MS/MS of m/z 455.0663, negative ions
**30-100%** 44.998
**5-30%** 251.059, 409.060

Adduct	[M+HCOO]-
Candidate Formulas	C17H16F2N4O2S2 (-0.4 ppm), C15H18F3N2O4PS (+1.0 ppm), C11H22Cl2FN4O5P (-1.9 ppm), C14H14F4N4O4S (+2.2 ppm); 131 CHNOPSFCl formulas within 5 ppm
Formula	C17H16F2N4O2S2
Precursor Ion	C18H17F2N4O4S2-
Fragments	409.060 C17H15F2N4O2S2-
Rdbe	11
Smiles	O=S(=O)(c1cccn2c(SCc3cc(F)cc(F)c3)nnc12)N1CCCC1
Name	1-[(3-{[(3,5-DIFLUOROPHENYL)METHYL]SULFANYL}-[1,2,4]TRIAZOLO[4,3-A]PYRIDIN-8-YL)SULFONYL]PYRROLIDINE
Instrument	Orbitrap ID-X
Collision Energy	15% (normalized)
